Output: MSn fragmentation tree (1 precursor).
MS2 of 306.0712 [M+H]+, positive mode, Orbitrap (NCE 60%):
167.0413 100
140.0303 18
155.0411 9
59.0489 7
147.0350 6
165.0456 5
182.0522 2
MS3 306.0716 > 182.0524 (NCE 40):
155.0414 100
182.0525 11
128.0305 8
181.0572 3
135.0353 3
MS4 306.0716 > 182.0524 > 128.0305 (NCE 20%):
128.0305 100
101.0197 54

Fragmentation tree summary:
C11H14F2N3O3S+ -(C3H8O3S)-> C8H6F2N3+ -(C2H2N2)-> C6H4F2N+
What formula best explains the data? C11H13F2N3O3S
Molecular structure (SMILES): c1cc(F)c(F)c2nc(CNS(=O)(=O)CCOC)[nH]c12
